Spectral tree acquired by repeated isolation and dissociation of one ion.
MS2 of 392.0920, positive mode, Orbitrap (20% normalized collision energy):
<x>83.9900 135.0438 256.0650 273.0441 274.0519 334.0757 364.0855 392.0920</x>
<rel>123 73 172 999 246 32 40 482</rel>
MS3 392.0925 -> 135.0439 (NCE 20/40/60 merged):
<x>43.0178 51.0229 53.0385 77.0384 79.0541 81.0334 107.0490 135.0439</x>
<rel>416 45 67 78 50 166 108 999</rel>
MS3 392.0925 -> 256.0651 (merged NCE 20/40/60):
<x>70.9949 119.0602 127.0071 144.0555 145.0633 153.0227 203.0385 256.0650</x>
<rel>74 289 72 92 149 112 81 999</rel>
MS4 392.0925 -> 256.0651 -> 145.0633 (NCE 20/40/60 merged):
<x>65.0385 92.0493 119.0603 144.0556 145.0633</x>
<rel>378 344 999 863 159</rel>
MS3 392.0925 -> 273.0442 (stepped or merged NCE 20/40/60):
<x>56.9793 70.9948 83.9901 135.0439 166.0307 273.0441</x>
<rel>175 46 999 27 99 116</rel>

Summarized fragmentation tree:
C18H14N7O2S+ -(C10H7N7S)-> C8H7O2+
C18H14N7O2S+ -(C6H5N3)-> C12H9N4O2S+
Ionized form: [M+H]+. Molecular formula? C18H13N7O2S. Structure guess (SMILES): n1nc(Cn2nnc3ccccc32)n2nc(C3COc4ccccc4O3)sc12.
